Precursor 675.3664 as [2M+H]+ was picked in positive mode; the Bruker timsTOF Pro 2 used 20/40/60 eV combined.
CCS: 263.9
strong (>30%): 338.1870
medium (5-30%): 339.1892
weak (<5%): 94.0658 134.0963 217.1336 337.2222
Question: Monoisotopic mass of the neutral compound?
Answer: 337.1790
Question: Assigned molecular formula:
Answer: C20H23N3O2
Question: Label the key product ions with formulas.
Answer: 338.1870 C20H24N3O2+, 134.0963 C9H12N+
Question: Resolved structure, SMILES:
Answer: Cc1ccc(C(C)(C)NC(=O)c2ccc3c(c2)C(C)(C)C(=O)N3)cn1
